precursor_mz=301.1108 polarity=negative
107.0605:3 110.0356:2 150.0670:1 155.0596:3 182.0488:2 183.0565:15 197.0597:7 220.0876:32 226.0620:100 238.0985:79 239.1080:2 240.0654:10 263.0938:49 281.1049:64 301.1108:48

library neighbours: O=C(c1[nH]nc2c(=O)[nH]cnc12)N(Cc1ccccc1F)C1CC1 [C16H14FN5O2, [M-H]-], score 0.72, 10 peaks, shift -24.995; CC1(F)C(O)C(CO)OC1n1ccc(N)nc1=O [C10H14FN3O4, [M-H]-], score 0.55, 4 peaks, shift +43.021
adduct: [M-H]-
candidate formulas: C15H15FN4O2 (+0.6 ppm), C12H16F2N4O3 (-3.2 ppm), C14H19FO6 (+5.0 ppm), C16H24Cl2O (-7.8 ppm); 42 CHNOPSFCl formulas within 10 ppm
formula: C15H15FN4O2
fragments: 281.1049 C15H13N4O2-; 263.0938 C15H11N4O-; 240.0654 C12H8N4O2-; 238.0985 C14H12N3O-; 226.0620 C12H8N3O2-; 220.0876 C14H10N3-
groups: amide; benzene ring; pyrazole; aryl fluoride
name: N3-cyclopropyl-N3-[(2-fluorophenyl)methyl]-1H-pyrazole-3,5-dicarboxamide
smiles: c1cccc(F)c1CN(C(=O)c1cc(C(N)=O)[nH]n1)C1CC1
instrument: Bruker timsTOF Pro 2
collision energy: 20 eV
ccs: 172.0
